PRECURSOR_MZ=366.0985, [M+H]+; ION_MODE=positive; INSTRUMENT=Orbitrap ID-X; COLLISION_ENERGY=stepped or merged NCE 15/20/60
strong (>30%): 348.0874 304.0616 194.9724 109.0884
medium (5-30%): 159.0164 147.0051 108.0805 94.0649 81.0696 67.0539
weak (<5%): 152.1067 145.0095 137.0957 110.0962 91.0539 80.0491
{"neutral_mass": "365.0909", "formula": "C15H18F3NO4S", "precursor_ion": "C15H19F3NO4S+", "fragments": "348.0874 C15H17F3NO3S+; 304.0616 C13H13F3NO2S+; 194.9724 C6H2F3O2S+; 109.0884 C7H11N+; 108.0805 C7H10N+; 94.0649 C6H8N+; 81.0696 C6H9+; 67.0539 C5H7+", "neutral_losses": "H2O (water) to 348.0874", "groups": "carboxylic acid, sulfonamide, benzene ring, piperidine, aryl fluoride", "name": "3-[1-(2,3,4-trifluorobenzenesulfonyl)piperidin-3-yl]butanoic acid", "smiles": "CC(CC(=O)O)C1CCCN(S(=O)(=O)c2ccc(F)c(F)c2F)C1"}
